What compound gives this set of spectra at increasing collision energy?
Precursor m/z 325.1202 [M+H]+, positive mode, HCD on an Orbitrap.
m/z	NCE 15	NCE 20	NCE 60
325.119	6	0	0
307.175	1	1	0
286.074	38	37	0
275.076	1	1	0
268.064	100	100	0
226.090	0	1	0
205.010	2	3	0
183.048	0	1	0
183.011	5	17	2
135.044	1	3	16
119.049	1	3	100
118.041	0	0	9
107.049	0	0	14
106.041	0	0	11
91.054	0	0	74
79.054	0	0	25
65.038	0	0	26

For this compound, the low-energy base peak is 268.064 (C12H14NO4S+) and the high-energy base peak is 119.049 (C8H7O+).
{"fragments": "268.064 C12H14NO4S+, 183.011 C8H7O3S+, 119.049 C8H7O+, 91.054 C7H7+", "formula": "C15H20N2O4S", "smiles": "Cc1ccc(S(=O)(=O)N2CCOCC2)cc1C(=O)NC1CC1"}
